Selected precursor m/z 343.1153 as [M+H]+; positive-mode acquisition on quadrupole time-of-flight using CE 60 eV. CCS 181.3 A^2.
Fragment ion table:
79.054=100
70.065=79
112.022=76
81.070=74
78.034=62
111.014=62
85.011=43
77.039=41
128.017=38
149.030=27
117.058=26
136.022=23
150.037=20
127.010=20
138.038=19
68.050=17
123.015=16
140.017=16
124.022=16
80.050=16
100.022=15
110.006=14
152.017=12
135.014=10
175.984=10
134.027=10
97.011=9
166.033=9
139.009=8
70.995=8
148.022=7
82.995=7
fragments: 112.022 C5H6NS+; 79.054 C6H7+; 70.065 C4H8N+
diagnostic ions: 70.065 = pyrrolinium (proline/pyrrolidine immonium)
formula: C15H22N2O3S2
rdbe: 6
smiles: O=S(=O)(c1ccc(SCC2CCCCO2)nc1)N1CCCC1
name: 2-{[(oxan-2-yl)methyl]sulfanyl}-5-(pyrrolidine-1-sulfonyl)pyridine
